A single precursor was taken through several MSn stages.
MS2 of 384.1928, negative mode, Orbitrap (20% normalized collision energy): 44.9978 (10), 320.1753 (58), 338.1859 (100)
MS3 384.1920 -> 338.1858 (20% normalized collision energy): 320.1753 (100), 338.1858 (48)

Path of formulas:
C21H26N3O4- -(CH2O2)-> C20H24N3O2-
Question: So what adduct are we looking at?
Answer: [M+HCOO]-
Question: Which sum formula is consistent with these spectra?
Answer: C20H25N3O2
Question: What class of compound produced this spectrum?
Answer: Benzene and substituted derivatives / Anilides
Question: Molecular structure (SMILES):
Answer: Cc1ccc(C(=O)NCCCCCC(=O)Nc2ccccc2N)cc1
